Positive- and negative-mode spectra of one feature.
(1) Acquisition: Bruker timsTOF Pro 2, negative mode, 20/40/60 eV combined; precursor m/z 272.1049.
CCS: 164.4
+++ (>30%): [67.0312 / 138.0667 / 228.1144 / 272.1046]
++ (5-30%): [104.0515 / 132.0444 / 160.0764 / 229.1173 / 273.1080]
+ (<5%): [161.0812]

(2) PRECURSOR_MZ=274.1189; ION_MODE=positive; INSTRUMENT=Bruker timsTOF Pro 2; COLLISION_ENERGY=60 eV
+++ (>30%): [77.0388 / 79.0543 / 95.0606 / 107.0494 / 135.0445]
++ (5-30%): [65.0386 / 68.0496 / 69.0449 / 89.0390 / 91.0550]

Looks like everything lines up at 273.1122 from 272.1049 as [M-H]-; 273.1116 from 274.1189 as [M+H]+ neutral.
MolecularFormula: C14H15N3O3. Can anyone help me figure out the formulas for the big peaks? from the [M+H]+ precursor, 135.0445 C8H7O2+, 107.0494 C7H7O+, 95.0606 C5H7N2+, 79.0543 C6H7+, 77.0388 C6H5+. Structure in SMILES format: C(=O)(NCc1cccc(C(=O)O)c1)C(C)n1cccn1.
